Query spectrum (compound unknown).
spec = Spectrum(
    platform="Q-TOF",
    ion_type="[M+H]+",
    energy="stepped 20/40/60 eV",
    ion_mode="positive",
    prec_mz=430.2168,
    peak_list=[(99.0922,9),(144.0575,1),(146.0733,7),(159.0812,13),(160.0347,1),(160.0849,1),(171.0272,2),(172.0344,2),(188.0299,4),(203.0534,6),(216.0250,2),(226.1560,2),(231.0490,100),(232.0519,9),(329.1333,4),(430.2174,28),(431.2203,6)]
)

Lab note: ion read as [M+H]+, so M = 430.2168 - 1.0073 = 429.2095 Da.
107 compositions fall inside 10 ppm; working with C23H31N3O3S (+2.1 ppm; RDBE 10).
Working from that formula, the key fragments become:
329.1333 C18H21N2O2S+, loss of C5H11NO
231.0490 C13H11O2S+, loss of C10H21N3O
203.0534 C12H11OS+, loss of C11H21N3O2
99.0922 C5H11N2+, loss of C18H21NO3S
Observed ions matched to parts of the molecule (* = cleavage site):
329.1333 *CN1CCN(C(=O)c2cc(-c3ccc(OC)cc3)c(C)s2)CC1
231.0490 *C(=O)c1cc(-c2ccc(OC)cc2)c(C)s1
203.0534 *c1cc(-c2ccc(OC)cc2)c(C)s1
99.0922 *CN1CCN(*)CC1
Pretty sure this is CCC(C)NC(=O)CN1CCN(C(=O)c2cc(-c3ccc(OC)cc3)c(C)s2)CC1 - formula checks out as C23H31N3O3S.
